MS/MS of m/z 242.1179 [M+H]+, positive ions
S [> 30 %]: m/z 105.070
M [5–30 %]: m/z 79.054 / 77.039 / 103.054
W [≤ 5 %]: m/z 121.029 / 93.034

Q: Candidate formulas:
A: C15H15NO2 (+1.4 ppm), C9H21Cl2N3 (-2.6 ppm), C12H16FNO3 (-3.3 ppm), C9H17F2NO4 (-8.0 ppm); 14 CHNOPSFCl formulas within 10 ppm
Q: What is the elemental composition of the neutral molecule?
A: C15H15NO2
Q: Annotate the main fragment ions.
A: 121.029 C7H5O2+, 105.070 C8H9+, 103.054 C8H7+, 79.054 C6H7+, 77.039 C6H5+
Q: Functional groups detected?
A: amide; phenol; benzene ring
Q: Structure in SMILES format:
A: Cc1ccc(CNC(=O)c2cccc(O)c2)cc1
Q: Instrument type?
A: Bruker timsTOF Pro 2
Q: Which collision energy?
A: 40 eV
Q: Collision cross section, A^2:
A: 159.3
